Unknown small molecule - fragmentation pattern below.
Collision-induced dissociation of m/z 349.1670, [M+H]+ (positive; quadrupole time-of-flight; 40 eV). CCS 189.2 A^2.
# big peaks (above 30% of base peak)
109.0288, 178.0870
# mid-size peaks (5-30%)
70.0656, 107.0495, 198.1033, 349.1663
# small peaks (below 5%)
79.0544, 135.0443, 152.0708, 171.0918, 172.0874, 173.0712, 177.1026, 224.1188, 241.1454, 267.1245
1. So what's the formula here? C20H20N4O2
2. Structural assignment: Cc1ccoc1C(=O)N1CCN(c2ccnc(-c3ccccc3)n2)CC1
